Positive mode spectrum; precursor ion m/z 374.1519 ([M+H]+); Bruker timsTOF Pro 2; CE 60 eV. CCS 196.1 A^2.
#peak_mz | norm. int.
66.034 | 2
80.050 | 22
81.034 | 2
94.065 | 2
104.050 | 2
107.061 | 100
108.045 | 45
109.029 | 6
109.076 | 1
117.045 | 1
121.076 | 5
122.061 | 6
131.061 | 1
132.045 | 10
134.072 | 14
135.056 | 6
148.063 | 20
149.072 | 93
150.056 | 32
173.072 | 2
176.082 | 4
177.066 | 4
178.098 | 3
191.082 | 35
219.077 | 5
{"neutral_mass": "373.1438", "precursor_ion": "C19H21FN3O4+", "fragments": "148.063 C8H8N2O+; 132.045 C8H6NO+; 121.076 C7H9N2+", "formula": "C19H20FN3O4", "rdbe": "11", "groups": "amide; benzene ring; aryl fluoride", "smiles": "CC(=O)Nc1cc(NC(C)=O)cc(C(=O)NCCOc2ccccc2F)c1"}
